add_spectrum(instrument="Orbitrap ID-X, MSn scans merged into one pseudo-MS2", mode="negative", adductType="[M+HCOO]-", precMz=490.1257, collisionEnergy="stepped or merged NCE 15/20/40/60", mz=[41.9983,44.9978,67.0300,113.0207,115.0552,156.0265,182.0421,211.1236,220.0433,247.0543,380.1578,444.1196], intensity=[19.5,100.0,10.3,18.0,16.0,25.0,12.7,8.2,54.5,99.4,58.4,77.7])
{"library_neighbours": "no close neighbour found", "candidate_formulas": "C22H21F2N3O3S (+0.7 ppm), C21H23ClF3NO4 (+1.6 ppm), C10H21F6N9S2 (+2.1 ppm), C19H28ClN3O3S2 (+3.2 ppm); 123 CHNOPSFCl formulas within 5 ppm", "formula": "C22H21F2N3O3S", "precursor_ion": "C23H22F2N3O5S-", "fragments": "444.1196 C22H20F2N3O3S-; 380.1578 C22H20F2N3O-; 247.0543 C12H11N2O2S-; 220.0433 C11H10NO2S-; 156.0265 C7H4F2NO-; 115.0552 C9H7-; 113.0207 C6H3F2-; 41.9983 CNO-", "neutral_losses": "CH2O2 (formic acid from the adduct) to 444.1196", "diagnostic_ions": "41.9983 = cyanate", "name": "(3,5-DIFLUOROPHENYL)[4-(4-METHYL-1,1-DIOXIDO-5-PHENYL-3-ISOTHIAZOLYL)-1,4-DIAZEPAN-1-YL]METHANONE", "smiles": "C1(C)=C(c2ccccc2)S(=O)(=O)N=C1N1CCCN(C(=O)c2cc(F)cc(F)c2)CC1"}
